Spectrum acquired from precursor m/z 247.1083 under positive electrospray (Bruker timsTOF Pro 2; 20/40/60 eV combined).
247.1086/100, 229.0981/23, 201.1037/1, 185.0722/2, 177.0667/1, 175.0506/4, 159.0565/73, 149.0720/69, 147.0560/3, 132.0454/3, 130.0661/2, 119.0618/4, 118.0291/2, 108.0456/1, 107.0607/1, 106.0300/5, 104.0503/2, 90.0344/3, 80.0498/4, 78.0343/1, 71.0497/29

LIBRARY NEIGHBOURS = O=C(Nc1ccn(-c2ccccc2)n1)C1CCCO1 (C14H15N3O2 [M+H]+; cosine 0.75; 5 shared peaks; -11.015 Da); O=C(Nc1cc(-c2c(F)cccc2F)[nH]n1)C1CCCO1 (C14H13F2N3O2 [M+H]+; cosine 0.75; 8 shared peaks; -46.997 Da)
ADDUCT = [M+H]+
FORMULA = C13H14N2O3
FRAGMENTS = 229.0981 C13H13N2O2+; 175.0506 C9H7N2O2+; 159.0565 C9H7N2O+; 149.0720 C8H9N2O+; 71.0497 C4H7O+
SMILES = Cc1nc2c(NC(=O)C3CCCO3)cccc2o1
